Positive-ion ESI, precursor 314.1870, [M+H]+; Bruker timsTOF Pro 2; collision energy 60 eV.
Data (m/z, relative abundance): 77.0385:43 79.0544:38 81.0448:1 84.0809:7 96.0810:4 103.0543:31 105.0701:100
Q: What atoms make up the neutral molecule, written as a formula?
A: C18H23N3O2
Q: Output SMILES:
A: c1ccc(CCOCC(=O)N2CCCC(n3cccn3)C2)cc1
Q: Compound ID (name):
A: 2-(2-phenylethoxy)-1-[3-(1H-pyrazol-1-yl)piperidin-1-yl]ethan-1-one
